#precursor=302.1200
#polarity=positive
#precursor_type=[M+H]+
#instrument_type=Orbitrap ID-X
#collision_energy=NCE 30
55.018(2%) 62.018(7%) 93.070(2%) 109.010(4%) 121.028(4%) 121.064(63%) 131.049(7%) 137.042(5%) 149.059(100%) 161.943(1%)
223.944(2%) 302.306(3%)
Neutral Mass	301.1136
Precursor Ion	C17H20NO2S+
Formula	C17H19NO2S
Groups	amide; benzene ring; thiophene
Smiles	c1ccsc1C1(CNC(=O)c2ccccc2OCC)CC1
